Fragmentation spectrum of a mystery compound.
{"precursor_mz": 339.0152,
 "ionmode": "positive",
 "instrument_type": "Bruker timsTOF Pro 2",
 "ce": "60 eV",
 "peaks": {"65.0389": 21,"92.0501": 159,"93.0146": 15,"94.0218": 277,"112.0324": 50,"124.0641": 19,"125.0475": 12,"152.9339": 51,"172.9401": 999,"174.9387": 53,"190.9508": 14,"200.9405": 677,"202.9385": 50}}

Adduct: [M+H]+
Formula: C14H12BrFN2O2
Smiles: Fc1ccc(Br)c(C(=O)Nc2nc(C)ccc2OC)c1
